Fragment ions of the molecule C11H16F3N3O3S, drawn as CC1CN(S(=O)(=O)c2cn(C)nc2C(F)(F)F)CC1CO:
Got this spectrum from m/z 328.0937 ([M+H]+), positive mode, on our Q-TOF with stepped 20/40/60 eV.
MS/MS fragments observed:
- 96.0811=13
- 146.0295=11
- 149.0325=7
- 174.9984=5
- 212.9946=86
- 288.0813=6
- 310.0837=100
- 328.0942=48
CCS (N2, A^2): 161.3
